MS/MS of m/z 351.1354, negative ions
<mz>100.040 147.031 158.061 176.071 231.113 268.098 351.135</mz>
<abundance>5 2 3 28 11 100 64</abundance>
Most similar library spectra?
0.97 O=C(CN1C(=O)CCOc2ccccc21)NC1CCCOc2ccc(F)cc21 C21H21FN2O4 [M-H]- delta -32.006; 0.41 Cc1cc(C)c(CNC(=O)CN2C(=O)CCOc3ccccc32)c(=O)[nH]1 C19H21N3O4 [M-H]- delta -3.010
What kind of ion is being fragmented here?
[M-H]-
Formula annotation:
C20H20N2O4
If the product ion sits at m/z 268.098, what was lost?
C4H5NO
Connectivity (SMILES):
c12ccccc1OCCC2NC(=O)CN1C(=O)CCOc2ccccc21
Instrument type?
Bruker timsTOF Pro 2
Collision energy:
20 eV
Collision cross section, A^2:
180.4
